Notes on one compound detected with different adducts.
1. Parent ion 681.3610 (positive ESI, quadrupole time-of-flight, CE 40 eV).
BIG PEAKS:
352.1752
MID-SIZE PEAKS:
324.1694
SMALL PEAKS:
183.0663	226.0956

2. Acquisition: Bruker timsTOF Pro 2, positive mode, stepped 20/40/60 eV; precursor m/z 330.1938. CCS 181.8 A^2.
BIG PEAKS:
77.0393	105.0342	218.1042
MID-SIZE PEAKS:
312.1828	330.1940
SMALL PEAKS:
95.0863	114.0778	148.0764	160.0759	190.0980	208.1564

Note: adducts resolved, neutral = 329.1859 from 681.3610 as [2M+Na]+; 329.1865 from 330.1938 as [M+H]+.
- Best-fit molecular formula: C17H23N5O2
- Can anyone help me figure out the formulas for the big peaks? from the [2M+Na]+ precursor, 352.1752 C17H23N5NaO2+
- SMILES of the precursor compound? CN(Cc1nnn(CC2(O)CCCCC2)n1)C(=O)c1ccccc1
